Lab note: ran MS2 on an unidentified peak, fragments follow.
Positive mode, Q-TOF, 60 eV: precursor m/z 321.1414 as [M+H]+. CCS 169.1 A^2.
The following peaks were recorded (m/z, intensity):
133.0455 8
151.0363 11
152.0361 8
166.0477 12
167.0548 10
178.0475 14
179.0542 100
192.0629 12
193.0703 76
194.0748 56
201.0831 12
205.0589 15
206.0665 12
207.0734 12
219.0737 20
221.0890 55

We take [M+H]+, so the intact neutral weighs 321.1414 - 1.0073 = 320.1341 Da.
Formula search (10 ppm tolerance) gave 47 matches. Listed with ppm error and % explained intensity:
C17H18F2N2O2 +1.5 ppm, 98%
C11H20N4O7 +2.9 ppm, 83%
C9H22F2N4O4S +3.6 ppm, 80%
C12H21FN4O3S +7.1 ppm, 93%
Best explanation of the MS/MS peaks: C17H18F2N2O2 (+1.5 ppm, RDBE 9).
Consistent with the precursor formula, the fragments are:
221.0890 C12H11F2N2+, loss of C5H8O2
219.0737 C12H9F2N2+, loss of C5H10O2
207.0734 C11H9F2N2+, loss of C6H10O2
206.0665 C11H8F2N2+, loss of C6H11O2
205.0589 C11H7F2N2+, loss of C6H12O2
179.0542 C10H7F2N+, loss of C7H12NO2
178.0475 C10H6F2N+, loss of C7H13NO2
These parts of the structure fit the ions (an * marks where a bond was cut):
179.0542 *c1cc(C)nc2c(F)c(F)ccc12
178.0475 *c1cc(C)nc2c(F)c(F)ccc12
Here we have 9-(7,8-difluoro-2-methylquinolin-4-yl)-2,6-dioxa-9-azaspiro[4.5]decane, C17H18F2N2O2, whose SMILES is C1CN(c2cc(C)nc3c(F)c(F)ccc23)CC2(CCOC2)O1.
